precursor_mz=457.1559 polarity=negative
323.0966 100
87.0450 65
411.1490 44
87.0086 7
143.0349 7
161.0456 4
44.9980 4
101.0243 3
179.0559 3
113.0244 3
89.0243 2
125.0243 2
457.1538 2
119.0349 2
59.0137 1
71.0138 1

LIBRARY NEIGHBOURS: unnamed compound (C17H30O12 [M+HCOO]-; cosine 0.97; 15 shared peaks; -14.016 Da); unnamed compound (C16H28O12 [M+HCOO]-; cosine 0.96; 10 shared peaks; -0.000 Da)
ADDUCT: [M+HCOO]-
NEUTRAL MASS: 412.1581
FORMULA: C16H28O12
PRECURSOR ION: C17H29O14-
FRAGMENTS: 411.1490 C16H27O12-, 323.0966 C12H19O10-, 87.0450 C4H7O2-
DIAGNOSTIC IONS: 113.0244 = hexuronic-acid or hexose ring fragment
CLASS: Organooxygen compounds / Carbohydrates and carbohydrate conjugates
GROUPS: ester, alcohol, glycoside
SMILES: C(O)C1OC(OC2OC(CO)C(O)C(O)C2O)C(O)C(OC(=O)C(C)C)C1O
INSTRUMENT: Orbitrap ID-X
COLLISION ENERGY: NCE 20
